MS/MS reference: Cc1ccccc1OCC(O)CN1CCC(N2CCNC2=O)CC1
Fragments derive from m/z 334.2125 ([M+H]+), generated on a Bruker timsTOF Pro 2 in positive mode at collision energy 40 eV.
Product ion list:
Abundant, >30%: 98.097 [C6H12N+]	122.096 [C8H12N+]	125.071 [C6H9N2O+]	194.119	248.164 [C15H22NO2+] | Less abundant, 5-30%: 70.064 [C4H8N+]	86.096 [C5H12N+]	96.083	109.038 [C5H5N2O+]	122.093	126.093	127.102	139.088 [C7H11N2O+]	145.064 [C10H9O+]	153.102 [C8H13N2O+]	246.148 [C15H20NO2+]	246.157	334.209 [C18H28N3O3+]
Ion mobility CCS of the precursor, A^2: 183.7
